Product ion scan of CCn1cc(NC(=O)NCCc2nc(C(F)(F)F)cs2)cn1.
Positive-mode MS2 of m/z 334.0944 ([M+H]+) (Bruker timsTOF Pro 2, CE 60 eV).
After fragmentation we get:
78.035 8
82.041 4
84.056 4
86.971 7
95.062 6
106.977 48
110.036 43
110.072 4
112.088 8
116.032 3
138.067 14
139.997 3
148.003 91
160.003 100
168.010 25
180.010 12
CCS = 172.8
